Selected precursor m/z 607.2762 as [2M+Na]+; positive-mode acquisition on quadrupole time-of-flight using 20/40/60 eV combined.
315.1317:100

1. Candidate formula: C15H20N2O4
2. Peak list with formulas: 315.1317 C15H20N2NaO4+
